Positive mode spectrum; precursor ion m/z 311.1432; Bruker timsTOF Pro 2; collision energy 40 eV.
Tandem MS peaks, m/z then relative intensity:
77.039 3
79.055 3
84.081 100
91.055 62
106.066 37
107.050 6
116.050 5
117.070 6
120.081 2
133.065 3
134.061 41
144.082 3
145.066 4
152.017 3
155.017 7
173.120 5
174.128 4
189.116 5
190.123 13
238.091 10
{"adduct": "[M+H]+", "formula": "C15H22N2O3S", "groups": "amide; sulfonamide; benzene ring; piperidine", "smiles": "CCC(=O)NCc1cccc(S(=O)(=O)N2CCCCC2)c1"}
